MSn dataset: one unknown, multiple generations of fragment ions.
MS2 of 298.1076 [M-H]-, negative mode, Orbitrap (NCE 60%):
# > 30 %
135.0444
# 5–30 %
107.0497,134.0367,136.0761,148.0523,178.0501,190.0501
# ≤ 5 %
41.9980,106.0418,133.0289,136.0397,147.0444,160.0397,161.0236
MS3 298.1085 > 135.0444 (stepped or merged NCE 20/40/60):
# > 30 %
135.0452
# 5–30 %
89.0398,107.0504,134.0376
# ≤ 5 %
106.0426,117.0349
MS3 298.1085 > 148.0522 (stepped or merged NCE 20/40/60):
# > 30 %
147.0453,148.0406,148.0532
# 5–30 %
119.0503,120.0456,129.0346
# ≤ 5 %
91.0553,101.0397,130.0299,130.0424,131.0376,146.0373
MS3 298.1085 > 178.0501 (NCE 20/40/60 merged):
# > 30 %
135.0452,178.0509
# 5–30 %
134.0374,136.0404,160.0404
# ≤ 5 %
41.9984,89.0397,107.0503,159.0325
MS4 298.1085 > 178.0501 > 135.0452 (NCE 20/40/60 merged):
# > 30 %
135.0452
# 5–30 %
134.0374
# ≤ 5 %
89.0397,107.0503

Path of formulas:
C17H16NO4- -(C9H9NO2)-> C8H7O2-
C17H16NO4- -(C8H8NO2)-> C9H8O2-
C17H16NO4- -(C8H8O)-> C9H8NO3- -(CHNO)-> C8H7O2-
Which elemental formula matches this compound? C17H17NO4
What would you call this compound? n-trans-caffeoyltyramine
Structure, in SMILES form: O=C(C=Cc1ccc(O)c(O)c1)NCCc1ccc(O)cc1
Natural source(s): Lycium chinense, Limoniastrum guyonianum and 4 more
